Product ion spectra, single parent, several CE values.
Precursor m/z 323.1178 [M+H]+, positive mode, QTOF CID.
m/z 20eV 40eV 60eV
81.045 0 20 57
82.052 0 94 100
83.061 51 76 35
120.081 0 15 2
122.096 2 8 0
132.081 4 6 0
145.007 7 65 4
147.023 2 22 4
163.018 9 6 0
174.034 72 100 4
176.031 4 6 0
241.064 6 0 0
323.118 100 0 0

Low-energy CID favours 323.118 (C14H19N4O3S+), whereas high-energy CID favours 82.052 (C4H6N2+).
What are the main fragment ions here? 145.007 C4H5N2O2S+, 120.081 C8H10N+, 83.061 C4H7N2+, 82.052 C4H6N2+, 81.045 C4H5N2+
Which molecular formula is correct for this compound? C14H18N4O3S
Compound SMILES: c1(NC(=O)CNS(=O)(=O)c2cn(C)cn2)ccc(CC)cc1
